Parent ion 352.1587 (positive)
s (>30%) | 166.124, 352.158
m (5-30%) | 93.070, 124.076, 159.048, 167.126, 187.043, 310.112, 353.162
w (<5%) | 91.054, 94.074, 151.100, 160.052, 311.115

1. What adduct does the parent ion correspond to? [M+H]+
2. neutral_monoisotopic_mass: 351.1504
3. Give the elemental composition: C18H25NO4S
4. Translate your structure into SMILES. CC(C)Oc1ccc(N(C)C(=O)C2CC23CCS(=O)(=O)CC3)cc1
5. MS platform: Bruker timsTOF Pro 2
6. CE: 20 eV
7. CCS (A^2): 185.5
